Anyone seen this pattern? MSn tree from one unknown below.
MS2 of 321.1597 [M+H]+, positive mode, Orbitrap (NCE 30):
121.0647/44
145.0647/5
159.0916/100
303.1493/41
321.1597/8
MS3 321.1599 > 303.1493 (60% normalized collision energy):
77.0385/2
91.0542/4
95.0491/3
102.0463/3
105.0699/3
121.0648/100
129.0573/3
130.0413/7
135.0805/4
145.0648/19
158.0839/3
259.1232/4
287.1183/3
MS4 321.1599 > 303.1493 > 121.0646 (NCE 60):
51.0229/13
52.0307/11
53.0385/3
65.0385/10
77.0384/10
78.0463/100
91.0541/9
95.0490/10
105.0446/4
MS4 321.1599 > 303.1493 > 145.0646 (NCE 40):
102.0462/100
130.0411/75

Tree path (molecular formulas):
C20H21N2O2+ -(H2O)-> C20H19N2O+ -(C12H10N2)-> C8H9O+
C20H21N2O2+ -(H2O)-> C20H19N2O+ -(C10H10N2)-> C10H9O+
From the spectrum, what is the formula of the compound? C20H20N2O2. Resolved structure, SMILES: COc1ccc(CCC(=O)Nc2cccc3ccc(C)nc23)cc1.
